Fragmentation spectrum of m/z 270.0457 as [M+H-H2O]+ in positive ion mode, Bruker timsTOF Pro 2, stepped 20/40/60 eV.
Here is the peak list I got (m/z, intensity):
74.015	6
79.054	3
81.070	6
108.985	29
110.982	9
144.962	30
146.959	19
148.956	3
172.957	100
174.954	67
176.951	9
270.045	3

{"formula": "C13H15Cl2NO2", "smiles": "CC(O)(CNC(=O)c1c(Cl)cccc1Cl)C1CC1"}
